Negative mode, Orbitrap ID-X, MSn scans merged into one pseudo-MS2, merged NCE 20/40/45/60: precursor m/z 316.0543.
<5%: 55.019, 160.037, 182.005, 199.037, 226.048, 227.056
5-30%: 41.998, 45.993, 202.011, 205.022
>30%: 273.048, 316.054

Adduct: [M-H]-
Neutral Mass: 317.0623
Candidate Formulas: C8H17FN3O5PS (+1.6 ppm), C12H10F3N3O4 (-2.4 ppm), C12H13ClF5NO (+3.1 ppm); 33 CHNOPSFCl formulas within 5 ppm
Formula: C12H10F3N3O4
Diagnostic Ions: 41.998 = cyanate
Groups: imide, nitro, urea, benzene ring, trifluoromethyl
Smiles: CC1(C)NC(=O)N(c2ccc([N+](=O)[O-])c(C(F)(F)F)c2)C1=O
Name: nilutamide
